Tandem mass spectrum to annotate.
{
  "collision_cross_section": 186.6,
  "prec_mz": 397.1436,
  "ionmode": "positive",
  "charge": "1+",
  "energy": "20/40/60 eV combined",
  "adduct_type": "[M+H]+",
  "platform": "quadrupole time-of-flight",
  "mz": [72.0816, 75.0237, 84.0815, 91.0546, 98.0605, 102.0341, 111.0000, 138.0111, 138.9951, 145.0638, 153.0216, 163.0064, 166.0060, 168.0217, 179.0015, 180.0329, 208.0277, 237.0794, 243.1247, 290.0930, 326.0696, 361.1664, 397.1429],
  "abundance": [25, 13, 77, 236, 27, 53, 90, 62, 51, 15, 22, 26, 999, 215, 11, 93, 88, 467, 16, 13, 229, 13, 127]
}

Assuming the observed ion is [M+H]+, M is 397.1436 - 1.0073 = 396.1363 Da.
159 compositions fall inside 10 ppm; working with C21H21ClN4O2 (+2.6 ppm; RDBE 13).
Explained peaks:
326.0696 C17H13ClN3O2+, loss of pyrrolidine (C4H9N)
237.0794 C12H14ClN2O+, loss of C9H8N2O
208.0277 C9H7ClN3O+, loss of C12H15NO
180.0329 C8H7ClN3+, loss of C13H15NO2
168.0217 C8H7ClNO+, loss of C13H15N3O
166.0060 C8H5ClNO+, loss of C13H17N3O
138.0111 C7H5ClN+, loss of C14H17N3O2
111.0000 C6H4Cl+, loss of C15H18N4O2
91.0546 C7H7+, loss of C14H15ClN4O2; benzyl/tropylium
Fragment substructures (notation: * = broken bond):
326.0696 *C(=O)c1ccc(Cl)cc1NCc1noc(Cc2ccccc2)n1
237.0794 *CNc1cc(Cl)ccc1C(=O)N1CCCC1
208.0277 *c1nc(CNc2cc(Cl)ccc2*)no1
168.0217 *CNc1cc(Cl)ccc1C(*)=O
Identification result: N-[(5-benzyl-1,2,4-oxadiazol-3-yl)methyl]-5-chloro-2-(pyrrolidine-1-carbonyl)aniline (C21H21ClN4O2) with SMILES Clc1ccc(C(=O)N2CCCC2)c(NCc2noc(Cc3ccccc3)n2)c1.
